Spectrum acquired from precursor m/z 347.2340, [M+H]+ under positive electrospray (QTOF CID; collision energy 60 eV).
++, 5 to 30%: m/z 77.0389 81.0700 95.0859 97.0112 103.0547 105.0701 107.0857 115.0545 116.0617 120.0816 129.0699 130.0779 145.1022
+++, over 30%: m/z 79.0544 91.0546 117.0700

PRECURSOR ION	C20H31N2O3+
DIAGNOSTIC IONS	91.0546 = benzyl/tropylium; 77.0389 = phenyl
FORMULA	C20H30N2O3
SMILES	CC(O)CC(CNC(=O)NC1CCCC2OCCC12)c1ccccc1
